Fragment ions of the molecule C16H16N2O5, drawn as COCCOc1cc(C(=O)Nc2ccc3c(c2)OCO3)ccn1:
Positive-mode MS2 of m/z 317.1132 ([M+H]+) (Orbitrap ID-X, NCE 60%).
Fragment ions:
m/z:59.0491 | RelativeIntensity:1000 | annotation:C3H7O+; m/z:94.0289 | RelativeIntensity:178 | annotation:C5H4NO+; m/z:95.0367 | RelativeIntensity:244 | annotation:C5H5NO+; m/z:121.0525 | RelativeIntensity:297 | annotation:C7H7NO+; m/z:122.0239 | RelativeIntensity:417 | annotation:C6H4NO2+; m/z:137.0475 | RelativeIntensity:230 | annotation:C7H7NO2+; m/z:201.0666 | RelativeIntensity:131 | annotation:C11H9N2O2+; m/z:259.0726 | RelativeIntensity:116 | annotation:C13H11N2O4+
